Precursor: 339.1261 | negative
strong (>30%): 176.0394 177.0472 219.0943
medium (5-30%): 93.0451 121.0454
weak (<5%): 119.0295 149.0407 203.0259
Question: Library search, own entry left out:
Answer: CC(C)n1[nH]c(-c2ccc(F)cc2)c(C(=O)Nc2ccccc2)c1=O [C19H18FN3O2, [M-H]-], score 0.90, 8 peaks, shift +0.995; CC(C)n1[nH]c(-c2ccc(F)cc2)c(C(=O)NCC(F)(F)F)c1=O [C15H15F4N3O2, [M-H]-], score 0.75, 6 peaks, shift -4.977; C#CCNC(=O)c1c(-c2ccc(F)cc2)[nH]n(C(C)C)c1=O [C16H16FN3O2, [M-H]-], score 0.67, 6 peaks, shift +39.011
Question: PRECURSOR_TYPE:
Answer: [M-H]-
Question: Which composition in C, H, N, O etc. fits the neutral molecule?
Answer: C18H17FN4O2
Question: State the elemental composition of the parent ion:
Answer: C18H16FN4O2-
Question: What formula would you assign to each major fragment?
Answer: 219.0943 C12H12FN2O-, 177.0472 C9H6FN2O-, 176.0394 C9H5FN2O-, 93.0451 C5H5N2-
Question: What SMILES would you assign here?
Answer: CC(C)n1[nH]c(-c2ccc(F)cc2)c(C(=O)Nc2ccccn2)c1=O
Question: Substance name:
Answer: 5-(4-fluorophenyl)-3-oxo-2-(propan-2-yl)-N-(pyridin-2-yl)-2,3-dihydro-1H-pyrazole-4-carboxamide
Question: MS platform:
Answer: Bruker timsTOF Pro 2
Question: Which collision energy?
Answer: 40 eV
Question: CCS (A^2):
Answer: 184.6
